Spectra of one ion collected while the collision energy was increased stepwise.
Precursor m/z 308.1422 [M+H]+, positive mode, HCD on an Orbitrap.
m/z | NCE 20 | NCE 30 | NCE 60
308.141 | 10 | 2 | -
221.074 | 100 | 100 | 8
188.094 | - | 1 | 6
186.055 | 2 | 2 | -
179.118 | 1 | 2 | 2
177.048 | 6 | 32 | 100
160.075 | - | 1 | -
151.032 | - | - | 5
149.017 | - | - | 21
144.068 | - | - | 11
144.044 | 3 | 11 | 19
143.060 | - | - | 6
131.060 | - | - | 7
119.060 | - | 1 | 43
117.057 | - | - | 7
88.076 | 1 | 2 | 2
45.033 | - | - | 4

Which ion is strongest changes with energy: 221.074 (C11H13N2OS+) at the low end, 177.048 (C9H9N2S+) at the high end.
{"fragments": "221.074 C11H13N2OS+, 177.048 C9H9N2S+, 149.017 C7H5N2S+, 144.068 C9H8N2+, 144.044 C9H6NO+, 119.060 C7H7N2+", "formula": "C15H21N3O2S", "smiles": "CCCC(=O)NC(=S)Nc1ccccc1N1CCOCC1"}
